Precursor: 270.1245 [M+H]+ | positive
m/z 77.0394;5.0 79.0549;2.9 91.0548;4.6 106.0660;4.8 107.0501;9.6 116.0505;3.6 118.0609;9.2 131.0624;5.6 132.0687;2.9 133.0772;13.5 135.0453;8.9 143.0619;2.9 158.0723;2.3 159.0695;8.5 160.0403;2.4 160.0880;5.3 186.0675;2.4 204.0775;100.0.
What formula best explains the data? C15H15N3O2
Looking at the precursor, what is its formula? C15H16N3O2+
Report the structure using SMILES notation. CC#CCCOC(=O)c1ccc(-n2cncn2)c(C)c1
MS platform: Bruker timsTOF Pro 2
CE: 40 eV
Collision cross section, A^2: 177.3
